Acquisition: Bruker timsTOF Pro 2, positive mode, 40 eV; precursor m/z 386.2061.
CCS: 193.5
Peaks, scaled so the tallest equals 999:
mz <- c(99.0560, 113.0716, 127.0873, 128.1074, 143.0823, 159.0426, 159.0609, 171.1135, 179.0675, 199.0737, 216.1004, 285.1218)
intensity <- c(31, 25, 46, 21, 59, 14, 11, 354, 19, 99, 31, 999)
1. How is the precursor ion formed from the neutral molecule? [M+H]+
2. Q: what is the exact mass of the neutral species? 385.1977
3. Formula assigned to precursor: C19H27F3N3O2+
4. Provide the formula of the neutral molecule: C19H26F3N3O2
5. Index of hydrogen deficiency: 7
6. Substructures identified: tertiary amine, urea, benzene ring, pyrrolidine, trifluoromethyl
7. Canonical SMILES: O=C(NCCN1CCCOCC1)N1CCC(c2ccccc2C(F)(F)F)C1
